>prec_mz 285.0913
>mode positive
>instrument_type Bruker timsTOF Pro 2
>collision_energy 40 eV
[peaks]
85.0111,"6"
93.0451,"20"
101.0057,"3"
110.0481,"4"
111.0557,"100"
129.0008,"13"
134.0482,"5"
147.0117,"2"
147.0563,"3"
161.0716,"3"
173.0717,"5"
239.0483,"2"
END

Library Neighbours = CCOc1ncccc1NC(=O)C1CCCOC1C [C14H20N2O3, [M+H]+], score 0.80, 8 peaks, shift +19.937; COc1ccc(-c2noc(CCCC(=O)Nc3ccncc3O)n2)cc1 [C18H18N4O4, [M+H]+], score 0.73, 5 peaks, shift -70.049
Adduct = [M+H]+
Candidate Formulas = C12H22ClFS2 (+1.7 ppm), C12H16N2O4S (+3.3 ppm), C11H19Cl2FN2O (-6.4 ppm); 40 CHNOPSFCl formulas within 10 ppm
Formula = C12H16N2O4S
Rdbe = 6
Smiles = CCOc1ncccc1NC(=O)C1CCS(=O)(=O)C1
